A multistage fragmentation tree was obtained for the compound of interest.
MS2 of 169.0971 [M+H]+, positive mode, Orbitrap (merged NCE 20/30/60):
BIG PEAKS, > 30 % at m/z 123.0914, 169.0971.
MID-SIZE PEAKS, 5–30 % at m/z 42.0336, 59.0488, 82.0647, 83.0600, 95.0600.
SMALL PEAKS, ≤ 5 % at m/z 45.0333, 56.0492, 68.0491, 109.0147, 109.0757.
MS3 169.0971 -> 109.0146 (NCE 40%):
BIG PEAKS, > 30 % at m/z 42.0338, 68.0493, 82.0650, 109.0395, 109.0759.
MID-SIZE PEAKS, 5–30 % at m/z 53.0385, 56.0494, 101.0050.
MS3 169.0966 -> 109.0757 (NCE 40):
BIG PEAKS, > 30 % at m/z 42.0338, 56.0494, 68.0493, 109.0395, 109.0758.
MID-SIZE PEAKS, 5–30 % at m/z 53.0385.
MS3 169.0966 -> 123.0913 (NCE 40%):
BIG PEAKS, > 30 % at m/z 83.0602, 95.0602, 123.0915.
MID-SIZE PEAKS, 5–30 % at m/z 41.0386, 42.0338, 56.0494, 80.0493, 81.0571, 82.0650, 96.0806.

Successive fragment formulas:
C8H13N2O2+ -(C2H4O2)-> C6H9N2+
C8H13N2O2+ -(CH2O2)-> C7H11N2+
- Write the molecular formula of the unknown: C8H12N2O2
- Annotation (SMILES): Cn1cc(C(C)(C)C(=O)O)cn1
- Identify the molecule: 2-methyl-2-(1-methyl-1H-pyrazol-4-yl)propanoic acid
